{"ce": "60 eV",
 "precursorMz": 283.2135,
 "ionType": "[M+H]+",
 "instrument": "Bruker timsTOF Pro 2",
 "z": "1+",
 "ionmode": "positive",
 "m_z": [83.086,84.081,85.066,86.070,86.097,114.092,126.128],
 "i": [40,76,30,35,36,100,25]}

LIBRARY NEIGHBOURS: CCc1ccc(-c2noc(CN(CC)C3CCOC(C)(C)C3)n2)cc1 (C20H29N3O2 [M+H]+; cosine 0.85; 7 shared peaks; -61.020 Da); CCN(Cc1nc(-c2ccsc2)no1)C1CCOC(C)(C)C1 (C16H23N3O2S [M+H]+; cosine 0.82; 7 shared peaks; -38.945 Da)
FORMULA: C14H26N4O2
FRAGMENTS: 114.092 C6H12NO+, 84.081 C5H10N+, 83.086 C6H11+
SMILES: CN(C)c1noc(CN(CC)C2CCOC(C)(C)C2)n1
